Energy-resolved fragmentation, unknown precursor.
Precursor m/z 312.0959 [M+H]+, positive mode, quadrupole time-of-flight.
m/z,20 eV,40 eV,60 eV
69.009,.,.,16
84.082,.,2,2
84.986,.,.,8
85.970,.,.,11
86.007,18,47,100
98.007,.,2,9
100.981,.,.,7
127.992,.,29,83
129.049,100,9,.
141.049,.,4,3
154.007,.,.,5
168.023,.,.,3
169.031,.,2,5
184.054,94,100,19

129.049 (C5H9N2S+) is most intense at low collision energy but is overtaken by 86.007 (C3H4NS+) at high collision energy.
fragments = 184.054 C7H10N3OS+, 129.049 C5H9N2S+, 127.992 C3H2N3OS+, 86.007 C3H4NS+, 69.009 C2HN2O+
formula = C12H17N5OS2
name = 1-(5-tert-butyl-1,3,4-thiadiazol-2-yl)-3-methyl-3-[(1,3-thiazol-2-yl)methyl]urea
smiles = CC(C)(C)c1nnc(NC(=O)N(C)Cc2nccs2)s1
